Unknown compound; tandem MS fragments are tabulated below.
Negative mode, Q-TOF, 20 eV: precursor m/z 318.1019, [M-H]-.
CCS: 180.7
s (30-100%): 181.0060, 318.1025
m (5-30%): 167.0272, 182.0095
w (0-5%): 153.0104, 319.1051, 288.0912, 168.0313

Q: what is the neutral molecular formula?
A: C16H18ClN3O2
Q: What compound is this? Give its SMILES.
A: CCc1nn(C)cc1NC(=O)C1COc2ccc(Cl)cc2C1
Q: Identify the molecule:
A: 6-chloro-N-(3-ethyl-1-methyl-1H-pyrazol-4-yl)-3,4-dihydro-2H-1-benzopyran-3-carboxamide
